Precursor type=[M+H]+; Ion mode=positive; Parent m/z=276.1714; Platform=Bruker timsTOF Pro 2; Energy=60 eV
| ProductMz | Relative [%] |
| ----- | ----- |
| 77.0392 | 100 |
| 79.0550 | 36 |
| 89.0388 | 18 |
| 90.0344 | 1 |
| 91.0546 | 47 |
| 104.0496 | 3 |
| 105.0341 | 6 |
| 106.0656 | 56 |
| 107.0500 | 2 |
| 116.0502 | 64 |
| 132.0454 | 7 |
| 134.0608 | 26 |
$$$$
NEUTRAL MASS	275.1634
FORMULA	C15H21N3O2
FRAGMENTS	116.0502 C8H6N+; 106.0656 C7H8N+; 77.0392 C6H5+
DIAGNOSTIC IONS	105.0341 = benzoyl, 77.0392 = phenyl
SMILES	CCC(=O)N1CCC(NC(=O)c2ccccc2NC)C1
NAME	2-(methylamino)-N-(1-propanoylpyrrolidin-3-yl)benzamide
